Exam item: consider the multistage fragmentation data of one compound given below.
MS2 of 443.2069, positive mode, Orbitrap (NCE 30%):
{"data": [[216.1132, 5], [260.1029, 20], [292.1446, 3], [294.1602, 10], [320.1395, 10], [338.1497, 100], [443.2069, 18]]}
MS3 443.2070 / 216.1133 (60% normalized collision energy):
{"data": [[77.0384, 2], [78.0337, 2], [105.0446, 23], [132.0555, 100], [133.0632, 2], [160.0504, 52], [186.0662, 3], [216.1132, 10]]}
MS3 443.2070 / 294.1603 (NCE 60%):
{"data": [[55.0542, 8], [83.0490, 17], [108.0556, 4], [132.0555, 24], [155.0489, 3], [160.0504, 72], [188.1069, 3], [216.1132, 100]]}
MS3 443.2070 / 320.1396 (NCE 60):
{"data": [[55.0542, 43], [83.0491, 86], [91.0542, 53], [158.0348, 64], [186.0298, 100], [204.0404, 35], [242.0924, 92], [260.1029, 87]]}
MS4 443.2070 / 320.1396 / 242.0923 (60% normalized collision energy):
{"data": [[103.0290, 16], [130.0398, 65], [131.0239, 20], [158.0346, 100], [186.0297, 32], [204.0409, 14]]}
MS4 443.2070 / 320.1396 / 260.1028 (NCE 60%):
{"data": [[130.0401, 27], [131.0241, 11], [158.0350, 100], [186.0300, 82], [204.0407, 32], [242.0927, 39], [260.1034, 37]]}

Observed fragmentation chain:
C26H27N4O3+, minus C14H13NO2 gives C12H14N3O+
C26H27N4O3+, minus C8H7NO2 gives C18H20N3O+
C26H27N4O3+, minus C7H9NO gives C19H18N3O2+, minus C6H6 gives C13H12N3O2+
{"adduct": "[M+H]+", "formula": "C26H26N4O3", "smiles": "COc1cccc(NC(=O)c2cnn3c2NC2=C(C(=O)CC(C)(C)C2)C3c2ccccc2)c1"}
